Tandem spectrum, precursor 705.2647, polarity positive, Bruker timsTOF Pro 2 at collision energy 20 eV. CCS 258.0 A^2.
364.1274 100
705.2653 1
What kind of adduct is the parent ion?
[2M+Na]+
Formula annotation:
C18H19N3O4
DBE:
11
